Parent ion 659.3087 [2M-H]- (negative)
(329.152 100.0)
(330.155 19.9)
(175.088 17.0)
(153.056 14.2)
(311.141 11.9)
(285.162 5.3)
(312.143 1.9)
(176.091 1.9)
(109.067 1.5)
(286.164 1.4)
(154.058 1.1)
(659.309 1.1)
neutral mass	330.1580
formula	C18H22N2O4
fragments	329.152 C18H21N2O4-; 311.141 C18H19N2O3-; 285.162 C17H21N2O2-; 175.088 C10H11N2O-; 153.056 C8H9O3-
groups	carboxylic acid; amide; lactam; benzene ring
name	1-({[3-(2-oxopyrrolidin-1-yl)phenyl]carbamoyl}methyl)cyclopentane-1-carboxylic acid
smiles	O=C(CC1(C(=O)O)CCCC1)Nc1cccc(N2CCCC2=O)c1
instrument	Bruker timsTOF Pro 2
collision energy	stepped 20/40/60 eV
ccs	244.0
